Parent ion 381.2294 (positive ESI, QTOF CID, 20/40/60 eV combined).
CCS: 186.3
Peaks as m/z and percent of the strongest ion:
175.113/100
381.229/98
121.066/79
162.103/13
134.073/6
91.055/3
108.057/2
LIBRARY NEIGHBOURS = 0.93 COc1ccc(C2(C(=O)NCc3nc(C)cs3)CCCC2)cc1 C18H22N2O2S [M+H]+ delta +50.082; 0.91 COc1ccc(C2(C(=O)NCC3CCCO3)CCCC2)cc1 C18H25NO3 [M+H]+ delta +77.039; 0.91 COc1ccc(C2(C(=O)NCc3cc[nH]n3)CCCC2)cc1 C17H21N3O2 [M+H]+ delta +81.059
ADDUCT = [M+H]+
FORMULA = C22H28N4O2
FRAGMENTS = 175.113 C12H15O+, 162.103 C9H12N3+, 134.073 C7H8N3+, 121.066 C8H9O+
SMILES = O=C(NC1CCCN(c2ncccn2)C1)C1(c2ccc(OC)cc2)CCCC1
